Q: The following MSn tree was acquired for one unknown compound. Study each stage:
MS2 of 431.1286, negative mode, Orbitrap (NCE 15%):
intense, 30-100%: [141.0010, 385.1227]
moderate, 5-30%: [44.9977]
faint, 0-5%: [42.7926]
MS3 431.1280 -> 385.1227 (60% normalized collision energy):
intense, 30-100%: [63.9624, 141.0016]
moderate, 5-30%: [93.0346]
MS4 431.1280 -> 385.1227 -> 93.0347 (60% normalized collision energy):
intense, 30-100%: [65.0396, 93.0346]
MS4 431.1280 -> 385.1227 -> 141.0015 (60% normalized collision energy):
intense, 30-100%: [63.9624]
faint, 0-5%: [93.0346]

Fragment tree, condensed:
C21H23N2O6S- -(CH2O2)-> C20H21N2O4S- -(C14H16N2O2)-> C6H5O2S-
1. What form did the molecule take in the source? [M+HCOO]-
2. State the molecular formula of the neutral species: C20H22N2O4S
3. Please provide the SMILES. CN(C)C(=O)c1cccc(C(=O)NC2CC(S(=O)(=O)c3ccccc3)C2)c1
